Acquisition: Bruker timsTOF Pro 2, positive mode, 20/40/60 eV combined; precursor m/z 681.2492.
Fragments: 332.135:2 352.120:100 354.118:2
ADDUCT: [2M+Na]+
NEUTRAL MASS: 329.1295
FORMULA: C18H20ClN3O
PRECURSOR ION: C36H40Cl2N6NaO2+
